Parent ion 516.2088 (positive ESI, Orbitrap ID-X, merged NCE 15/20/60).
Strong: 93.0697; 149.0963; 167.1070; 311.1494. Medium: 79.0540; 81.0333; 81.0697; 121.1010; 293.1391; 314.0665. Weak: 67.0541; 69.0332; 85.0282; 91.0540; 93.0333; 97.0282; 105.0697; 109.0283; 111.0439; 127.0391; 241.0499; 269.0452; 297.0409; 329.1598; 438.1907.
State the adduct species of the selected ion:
[M+NH4]+
Neutral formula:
C23H30O12
Major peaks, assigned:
311.1494 C16H23O6+; 293.1391 C16H21O5+; 167.1070 C10H15O2+; 149.0963 C10H13O+; 121.1010 C9H13+; 93.0697 C7H9+; 81.0333 C5H5O+; 79.0540 C6H7+
Assign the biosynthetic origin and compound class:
Shikimates and Phenylpropanoids > Phenolic acids (C6-C1)
Give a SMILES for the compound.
CC(C)(O)C1CC=C(C(=O)OCC2OC(Oc3c(O)cc(C(=O)O)cc3O)C(O)C(O)C2O)CC1
In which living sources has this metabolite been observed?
Eucalyptus globulus
